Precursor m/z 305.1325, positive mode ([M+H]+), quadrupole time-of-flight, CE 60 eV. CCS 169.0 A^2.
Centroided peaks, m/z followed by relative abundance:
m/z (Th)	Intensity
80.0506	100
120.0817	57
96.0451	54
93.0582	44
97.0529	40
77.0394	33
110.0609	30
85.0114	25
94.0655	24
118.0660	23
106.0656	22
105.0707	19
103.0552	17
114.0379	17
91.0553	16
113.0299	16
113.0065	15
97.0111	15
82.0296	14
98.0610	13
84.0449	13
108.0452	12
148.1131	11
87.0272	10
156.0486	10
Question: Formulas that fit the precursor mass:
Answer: C16H20N2O2S (+2.2 ppm), C21H17FO (-3.7 ppm), C15H25ClO2S (-3.8 ppm), C16H17FN2O3 (+9.5 ppm), C11H18F2N6S (-9.7 ppm); 42 CHNOPSFCl formulas within 10 ppm
Question: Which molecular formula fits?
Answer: C16H20N2O2S
Question: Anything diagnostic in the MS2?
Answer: 77.0394 = phenyl
Question: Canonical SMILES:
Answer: CCN(C(=O)C(C)SCc1cc(C)on1)c1ccccc1
